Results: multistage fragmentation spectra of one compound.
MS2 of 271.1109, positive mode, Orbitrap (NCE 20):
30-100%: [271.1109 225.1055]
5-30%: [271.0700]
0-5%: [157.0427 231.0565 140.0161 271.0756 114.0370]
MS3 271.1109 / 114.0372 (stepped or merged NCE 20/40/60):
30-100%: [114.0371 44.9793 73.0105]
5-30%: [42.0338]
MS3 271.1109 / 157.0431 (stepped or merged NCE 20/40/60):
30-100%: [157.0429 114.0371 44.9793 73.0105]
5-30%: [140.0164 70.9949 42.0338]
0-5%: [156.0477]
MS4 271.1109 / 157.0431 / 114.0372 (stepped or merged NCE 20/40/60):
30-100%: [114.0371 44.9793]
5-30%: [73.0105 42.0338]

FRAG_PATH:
C12H19N2O3S+, minus C7H11NO3 gives C5H8NS+
C12H19N2O3S+, minus C6H10O2 gives C6H9N2OS+, minus CHNO gives C5H8NS+
Q: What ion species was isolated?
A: [M+H]+
Q: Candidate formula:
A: C12H18N2O3S
Q: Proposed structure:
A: Cc1nc(C)c(C(=O)NC(C)(C(=O)O)C(C)C)s1
